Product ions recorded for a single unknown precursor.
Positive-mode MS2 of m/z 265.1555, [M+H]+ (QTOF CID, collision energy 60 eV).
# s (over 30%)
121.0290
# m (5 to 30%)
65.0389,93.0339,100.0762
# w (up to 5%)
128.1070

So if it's [M+H]+, the molecule itself is 265.1555 - 1.0073 = 264.1482 Da.
10 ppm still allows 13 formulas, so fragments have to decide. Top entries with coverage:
C7H20N8OS +0.5 ppm, 82%
C14H20N2O3 +3.1 ppm, 100%
C12H17FN6 -6.2 ppm, 32%
C9H21ClN6O +6.4 ppm, 76%
C14H20N2O3 (+3.1 ppm, RDBE 6) gives the best fit to the product ions.
Working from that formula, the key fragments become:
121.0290 C7H5O2+, loss of C7H16N2O
100.0762 C5H10NO+, loss of C9H11NO2; methylene-morpholinium
93.0339 C6H5O+, loss of C8H16N2O2
65.0389 C5H5+, loss of C9H16N2O3
Observed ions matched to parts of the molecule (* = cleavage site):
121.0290 *C(=O)c1ccccc1O
100.0762 *CN1CCOCC1
93.0339 *c1ccccc1O
Confirmed: O=C(NCCCN1CCOCC1)c1ccccc1O (C14H20N2O3).
